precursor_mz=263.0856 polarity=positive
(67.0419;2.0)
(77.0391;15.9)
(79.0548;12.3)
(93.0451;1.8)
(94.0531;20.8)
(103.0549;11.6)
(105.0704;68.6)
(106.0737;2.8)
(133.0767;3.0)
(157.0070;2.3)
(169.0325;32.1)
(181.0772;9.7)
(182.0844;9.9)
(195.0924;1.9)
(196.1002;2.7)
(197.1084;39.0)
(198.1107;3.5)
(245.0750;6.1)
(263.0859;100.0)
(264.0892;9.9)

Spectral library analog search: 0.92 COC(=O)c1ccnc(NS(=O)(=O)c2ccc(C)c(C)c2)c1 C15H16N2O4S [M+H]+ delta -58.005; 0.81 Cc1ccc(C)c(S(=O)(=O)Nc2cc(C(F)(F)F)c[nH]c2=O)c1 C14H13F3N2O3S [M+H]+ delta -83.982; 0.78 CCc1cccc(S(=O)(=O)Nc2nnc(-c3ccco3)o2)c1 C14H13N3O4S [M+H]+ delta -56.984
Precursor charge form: [M+H]+
Neutral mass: 262.0776
Q: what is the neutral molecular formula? C13H14N2O2S
Can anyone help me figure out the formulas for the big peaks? 169.0325 C8H9O2S+; 105.0704 C8H9+; 103.0549 C8H7+; 94.0531 C5H6N2+; 77.0391 C6H5+
Putative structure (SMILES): Cc1ccc(S(=O)(=O)Nc2ccccn2)cc1C
Instrument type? Bruker timsTOF Pro 2
Collision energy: 20/40/60 eV combined
Collision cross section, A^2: 159.7
